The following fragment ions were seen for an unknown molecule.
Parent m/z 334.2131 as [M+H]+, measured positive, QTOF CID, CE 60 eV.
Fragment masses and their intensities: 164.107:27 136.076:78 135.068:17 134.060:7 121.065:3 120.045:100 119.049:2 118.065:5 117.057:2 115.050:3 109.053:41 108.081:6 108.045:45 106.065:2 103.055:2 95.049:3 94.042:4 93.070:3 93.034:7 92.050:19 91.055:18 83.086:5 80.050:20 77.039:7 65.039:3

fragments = 136.076 C8H10NO+, 120.045 C7H6NO+, 108.045 C6H6NO+
formula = C18H27N3O3
groups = amide; aniline nitrogen; urea; benzene ring
smiles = CCOc1ccccc1NC(C)C(=O)NC(=O)NC1CCCCC1
name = 1-cyclohexyl-3-{2-[(2-ethoxyphenyl)amino]propanoyl}urea
